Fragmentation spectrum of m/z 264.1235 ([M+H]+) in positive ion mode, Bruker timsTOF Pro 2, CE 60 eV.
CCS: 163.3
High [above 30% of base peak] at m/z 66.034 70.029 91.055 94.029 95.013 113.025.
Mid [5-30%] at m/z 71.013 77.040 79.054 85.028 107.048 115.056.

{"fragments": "113.025 C5H5O3+, 95.013 C5H3O2+, 94.029 C5H4NO+, 91.055 C7H7+, 85.028 C4H5O2+, 77.040 C6H5+, 70.029 C3H4NO+, 66.034 C4H4N+", "diagnostic_ions": "77.040 = phenyl", "formula": "C14H17NO4", "rdbe": "7", "groups": "carboxylic acid, amide, benzene ring", "smiles": "C(=O)(NCCOc1ccccc1C)C1CC1C(=O)O"}
